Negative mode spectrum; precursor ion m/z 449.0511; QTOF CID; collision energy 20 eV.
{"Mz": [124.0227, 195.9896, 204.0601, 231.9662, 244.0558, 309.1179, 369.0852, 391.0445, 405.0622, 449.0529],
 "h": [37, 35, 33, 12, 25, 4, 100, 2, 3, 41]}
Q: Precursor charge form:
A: [M-H]-
Q: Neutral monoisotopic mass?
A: 450.0587
Q: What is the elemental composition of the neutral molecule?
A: C19H19ClN4O3S2
Q: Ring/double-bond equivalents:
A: 12
Q: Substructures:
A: carboxylic acid; amide; thioether; benzene ring; thiophene; aryl chloride
Q: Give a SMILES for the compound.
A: Cc1ccc(-c2nnc(SCC(=O)N(C)Cc3ccc(Cl)s3)n2CC(=O)O)cc1
